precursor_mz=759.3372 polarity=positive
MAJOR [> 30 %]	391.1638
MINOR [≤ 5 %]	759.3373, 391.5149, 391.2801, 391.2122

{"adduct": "[2M+Na]+", "neutral_mass": "368.1736", "formula": "C21H24N2O4", "precursor_ion": "C42H48N4NaO8+", "fragments": "391.1638 C21H24N2NaO4+", "instrument": "Bruker timsTOF Pro 2", "collision_energy": "20 eV", "ccs": "266.6"}
